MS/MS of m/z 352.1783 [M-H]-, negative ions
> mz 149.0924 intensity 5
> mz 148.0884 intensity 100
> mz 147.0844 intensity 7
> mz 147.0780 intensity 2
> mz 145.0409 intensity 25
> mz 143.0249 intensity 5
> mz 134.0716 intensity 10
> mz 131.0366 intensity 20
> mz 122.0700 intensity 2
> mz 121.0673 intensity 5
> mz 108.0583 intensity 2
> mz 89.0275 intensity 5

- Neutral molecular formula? C19H23N5O2
- Fragment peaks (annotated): 148.0884 C8H10N3-; 145.0409 C8H5N2O-; 134.0716 C7H8N3-
- Tentative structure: COc1ccc(CNCC2CCC(c3nc(C4CC4)n[nH]3)O2)cc1C#N
- Compound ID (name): 5-[({[(2R,5S)-5-(3-cyclopropyl-1H-1,2,4-triazol-5-yl)oxolan-2-yl]methyl}amino)methyl]-2-methoxybenzonitrile
- Instrument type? Bruker timsTOF Pro 2
- Which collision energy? 60 eV
- Collision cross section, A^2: 185.1
